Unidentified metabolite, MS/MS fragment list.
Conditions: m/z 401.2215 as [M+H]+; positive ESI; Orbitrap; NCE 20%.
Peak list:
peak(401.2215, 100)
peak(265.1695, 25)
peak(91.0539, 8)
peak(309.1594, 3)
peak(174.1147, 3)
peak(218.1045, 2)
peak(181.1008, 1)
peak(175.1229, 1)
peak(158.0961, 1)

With [M+H]+ as the ion type, we get M = 401.2215 - 1.0073 = 400.2142.
With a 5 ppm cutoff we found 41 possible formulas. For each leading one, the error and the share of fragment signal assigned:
C16H26F2N8O2 -1.1 ppm, 98%
C26H28N2O2 -2.1 ppm, 100%
C17H30FN6O2P -2.4 ppm, 98%
C19H28N8S -3.8 ppm, 96%
C22H24N8 +4.6 ppm, 88%
Consensus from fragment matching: C26H28N2O2 (-2.1 ppm error, RDBE 14).
Which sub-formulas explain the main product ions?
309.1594 C19H21N2O2+, loss of toluene (C7H8)
265.1695 C18H21N2+, loss of C8H8O2
174.1147 C11H14N2+, loss of C15H15O2
91.0539 C7H7+, loss of C19H22N2O2; benzyl/tropylium
Q: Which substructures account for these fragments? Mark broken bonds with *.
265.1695 *C1CN(Cc2ccccc2)CCN1Cc1ccccc1
In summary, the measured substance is O=C(OCc1ccccc1)C1CN(Cc2ccccc2)CCN1Cc1ccccc1, of composition C26H28N2O2.
